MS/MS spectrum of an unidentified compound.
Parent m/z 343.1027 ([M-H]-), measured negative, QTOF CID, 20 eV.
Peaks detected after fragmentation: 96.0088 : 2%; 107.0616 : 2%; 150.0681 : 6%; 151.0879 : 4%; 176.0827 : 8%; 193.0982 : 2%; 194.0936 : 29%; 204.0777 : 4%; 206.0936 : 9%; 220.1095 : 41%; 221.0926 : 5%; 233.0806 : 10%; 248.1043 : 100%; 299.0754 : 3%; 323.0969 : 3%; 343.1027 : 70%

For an [M-H]- ion, the uncharged species has mass 343.1027 + 1.0073 = 344.1100 Da.
Mass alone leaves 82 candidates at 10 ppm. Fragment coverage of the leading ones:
C15H19F2N2O3P -0.5 ppm, 100%
C16H19ClF2N2O2 -1.0 ppm, 100%
C14H15F3N4O3 +1.0 ppm, 100%
Result: C14H15F3N4O3 (+1.0 ppm, RDBE 8). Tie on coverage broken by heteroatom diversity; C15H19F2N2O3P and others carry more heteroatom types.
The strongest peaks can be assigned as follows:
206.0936 C10H12N3O2-, loss of C4H2F3NO
194.0936 C9H12N3O2-, loss of C5H2F3NO
176.0827 C9H10N3O-, loss of C5H4F3NO2
151.0879 C8H11N2O-, loss of C6H3F3N2O2
Identified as CC1Cc2c(C(=O)NCc3cc(C(F)(F)F)no3)n[nH]c2C(C)O1 (molecular formula C14H15F3N4O3).
